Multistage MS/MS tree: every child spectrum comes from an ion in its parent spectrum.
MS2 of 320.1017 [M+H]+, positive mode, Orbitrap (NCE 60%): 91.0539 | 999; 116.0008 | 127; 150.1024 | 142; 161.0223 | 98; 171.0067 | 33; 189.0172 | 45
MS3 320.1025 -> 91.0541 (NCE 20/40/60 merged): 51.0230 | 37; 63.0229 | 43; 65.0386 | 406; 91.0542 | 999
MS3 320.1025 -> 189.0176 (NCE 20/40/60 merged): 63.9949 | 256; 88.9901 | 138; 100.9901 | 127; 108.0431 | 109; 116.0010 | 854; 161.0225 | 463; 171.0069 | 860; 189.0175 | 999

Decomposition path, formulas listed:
C13H15ClN7O+ -(C6H8ClN7O)-> C7H7+
Neutral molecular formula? C13H14ClN7O
Canonical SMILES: NC(=NCc1ccccc1)NC(=O)c1nc(Cl)c(N)nc1N
Proper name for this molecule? Benzamil
